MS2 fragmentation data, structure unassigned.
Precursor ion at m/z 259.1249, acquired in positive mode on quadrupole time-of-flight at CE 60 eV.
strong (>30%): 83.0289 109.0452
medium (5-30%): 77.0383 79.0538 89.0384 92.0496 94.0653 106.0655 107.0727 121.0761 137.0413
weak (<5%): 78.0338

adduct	[M+H]+
formula	C15H15FN2O
smiles	Cc1ccc(CNC(=O)c2ccc(C)c(F)c2)cn1
